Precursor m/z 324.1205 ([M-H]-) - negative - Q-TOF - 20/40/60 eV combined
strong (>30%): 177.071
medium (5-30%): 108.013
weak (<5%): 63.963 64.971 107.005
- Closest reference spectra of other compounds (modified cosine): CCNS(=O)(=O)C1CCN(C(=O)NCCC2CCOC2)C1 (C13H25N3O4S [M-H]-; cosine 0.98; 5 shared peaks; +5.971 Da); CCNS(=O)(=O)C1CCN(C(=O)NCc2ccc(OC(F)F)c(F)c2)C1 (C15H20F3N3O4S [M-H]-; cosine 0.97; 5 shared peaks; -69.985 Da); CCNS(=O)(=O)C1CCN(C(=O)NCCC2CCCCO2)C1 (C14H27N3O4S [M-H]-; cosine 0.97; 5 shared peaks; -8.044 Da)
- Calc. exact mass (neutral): 325.1272
- Top-ranked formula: C12H21F2N3O3S
- Assign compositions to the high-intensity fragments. 177.071 C6H13N2O2S-; 108.013 C2H6NO2S-
- Inferred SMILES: CCNS(=O)(=O)C1CCN(C(=O)NCC2(C(F)F)CC2)C1
